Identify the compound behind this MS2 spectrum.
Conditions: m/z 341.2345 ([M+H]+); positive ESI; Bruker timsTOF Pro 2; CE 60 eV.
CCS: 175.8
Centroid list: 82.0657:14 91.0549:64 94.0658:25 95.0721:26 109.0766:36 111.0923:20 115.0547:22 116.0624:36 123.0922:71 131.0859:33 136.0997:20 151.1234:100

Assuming [M+H]+, what neutral mass results? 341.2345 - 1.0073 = 340.2272 Da.
formula_candidates=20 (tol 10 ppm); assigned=C20H28N4O; error=+2.7 ppm; rdbe=9
Reading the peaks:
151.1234 C9H15N2+, loss of C11H14N2O
136.0997 C8H12N2+, loss of C12H17N2O
131.0859 C10H11+, loss of C10H18N4O
123.0922 C7H11N2+, loss of C13H18N2O
116.0624 C9H8+, loss of C11H21N4O
115.0547 C9H7+, loss of C11H22N4O
109.0766 C6H9N2+, loss of C14H20N2O
94.0658 C6H8N+, loss of C14H21N3O
91.0549 C7H7+, loss of C13H22N4O; benzyl/tropylium
Which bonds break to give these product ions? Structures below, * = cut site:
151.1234 *C(C)Cc1c(C)nn(C)c1C
131.0859 *Cc1ccc(C2CC2)cc1
123.0922 *Cc1c(C)nn(C)c1C
116.0624 *c1ccc(C2CC2)cc1
Everything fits Cc1nn(C)c(C)c1CC(C)NC(=O)NCc1ccc(C2CC2)cc1, a C20H28N4O molecule.
Chiral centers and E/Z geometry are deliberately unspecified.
